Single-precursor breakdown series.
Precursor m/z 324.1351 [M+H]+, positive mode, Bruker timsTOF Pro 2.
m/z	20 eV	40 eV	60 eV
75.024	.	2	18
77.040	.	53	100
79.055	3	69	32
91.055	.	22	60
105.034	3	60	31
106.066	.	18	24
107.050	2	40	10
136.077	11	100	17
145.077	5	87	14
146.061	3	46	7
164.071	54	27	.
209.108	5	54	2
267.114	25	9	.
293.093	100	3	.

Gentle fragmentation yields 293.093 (C17H13N2O3+) as the main ion, while stronger fragmentation makes 77.040 (C6H5+) the main ion.
{"fragments": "293.093 C17H13N2O3+, 267.114 C16H15N2O2+, 209.108 C14H13N2+, 164.071 C9H10NO2+, 146.061 C9H8NO+, 145.077 C9H9N2+, 136.077 C8H10NO+, 107.050 C7H7O+", "formula": "C18H17N3O3", "smiles": "CNC(=O)c1cccc(OCc2nc(-c3cccc(C)c3)no2)c1"}
